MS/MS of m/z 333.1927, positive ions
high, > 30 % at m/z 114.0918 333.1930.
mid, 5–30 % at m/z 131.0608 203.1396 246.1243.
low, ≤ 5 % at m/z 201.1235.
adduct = [M+H]+
formula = C17H24N4O3
rdbe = 8
smiles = COC(=O)CN(CCN1CCOCC1)Cc1ccc2cn[nH]c2c1
instrument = Bruker timsTOF Pro 2
collision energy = 20 eV
ccs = 175.7
